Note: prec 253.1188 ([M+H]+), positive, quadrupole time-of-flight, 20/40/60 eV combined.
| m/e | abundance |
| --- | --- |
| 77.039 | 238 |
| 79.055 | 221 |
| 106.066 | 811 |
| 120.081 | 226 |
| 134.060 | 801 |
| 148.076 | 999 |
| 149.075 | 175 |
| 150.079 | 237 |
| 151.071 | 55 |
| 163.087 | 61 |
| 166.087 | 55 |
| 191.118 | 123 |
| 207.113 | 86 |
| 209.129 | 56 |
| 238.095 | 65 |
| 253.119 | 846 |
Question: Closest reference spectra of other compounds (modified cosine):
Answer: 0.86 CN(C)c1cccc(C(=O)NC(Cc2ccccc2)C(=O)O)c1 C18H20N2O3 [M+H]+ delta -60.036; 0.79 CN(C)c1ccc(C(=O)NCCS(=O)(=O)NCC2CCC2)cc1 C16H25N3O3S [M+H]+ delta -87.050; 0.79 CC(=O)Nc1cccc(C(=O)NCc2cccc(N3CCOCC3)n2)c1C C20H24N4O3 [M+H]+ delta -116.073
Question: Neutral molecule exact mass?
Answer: 252.1110
Question: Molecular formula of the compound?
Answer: C12H16N2O4
Question: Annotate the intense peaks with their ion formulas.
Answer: 148.076 C9H10NO+, 134.060 C8H8NO+, 106.066 C7H8N+
Question: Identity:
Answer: (2S)-2-{[3-(dimethylamino)phenyl]formamido}-3-hydroxypropanoic acid
Question: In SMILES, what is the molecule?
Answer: CN(C)c1cccc(C(=O)NC(CO)C(=O)O)c1
